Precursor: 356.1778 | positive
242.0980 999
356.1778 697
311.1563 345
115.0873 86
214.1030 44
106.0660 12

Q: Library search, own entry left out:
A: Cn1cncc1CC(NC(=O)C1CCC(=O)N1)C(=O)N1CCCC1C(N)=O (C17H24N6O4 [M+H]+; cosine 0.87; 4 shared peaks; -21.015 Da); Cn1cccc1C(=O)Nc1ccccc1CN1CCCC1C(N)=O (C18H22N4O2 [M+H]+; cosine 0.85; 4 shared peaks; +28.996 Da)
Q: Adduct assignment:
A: [M+H]+
Q: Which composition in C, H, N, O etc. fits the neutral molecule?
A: C20H22FN3O2
Q: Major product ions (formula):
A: 311.1563 C19H20FN2O+; 242.0980 C15H13FNO+; 115.0873 C5H11N2O+
Q: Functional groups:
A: amide, tertiary amine, benzene ring, pyrrolidine, aryl fluoride
Q: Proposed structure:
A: NC(=O)C1CCCN1Cc1ccccc1NC(=O)Cc1cccc(F)c1
Q: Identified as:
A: 1-({2-[2-(3-fluorophenyl)acetamido]phenyl}methyl)pyrrolidine-2-carboxamide
Q: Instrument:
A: Bruker timsTOF Pro 2
Q: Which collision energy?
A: 20 eV
Q: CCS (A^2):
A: 182.7
